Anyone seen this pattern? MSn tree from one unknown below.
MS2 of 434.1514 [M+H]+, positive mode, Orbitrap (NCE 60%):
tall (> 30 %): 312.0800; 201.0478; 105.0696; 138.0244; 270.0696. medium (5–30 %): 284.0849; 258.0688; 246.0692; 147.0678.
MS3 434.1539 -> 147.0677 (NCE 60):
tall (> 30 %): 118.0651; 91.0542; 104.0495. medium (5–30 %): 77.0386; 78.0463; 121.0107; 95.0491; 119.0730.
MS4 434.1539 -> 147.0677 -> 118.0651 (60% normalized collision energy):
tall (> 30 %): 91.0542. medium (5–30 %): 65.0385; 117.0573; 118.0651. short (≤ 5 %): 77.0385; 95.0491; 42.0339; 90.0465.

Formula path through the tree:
C24H24N3O3S+ -(C15H15N2O2S)-> C9H9NO+ -(CHO)-> C8H8N+
Q: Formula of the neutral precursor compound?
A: C24H23N3O3S
Q: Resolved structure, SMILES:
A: Cc1ccc(C)c(OC(C)C(=O)Nc2ccc(-c3csc4nc(C)cc(=O)n34)cc2)c1
